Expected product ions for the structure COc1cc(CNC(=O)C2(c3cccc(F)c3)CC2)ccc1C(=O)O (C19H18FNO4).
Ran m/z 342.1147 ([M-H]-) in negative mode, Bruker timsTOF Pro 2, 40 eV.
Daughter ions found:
135.0621 100
140.0178 11
209.0015 6
CCS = 200.6
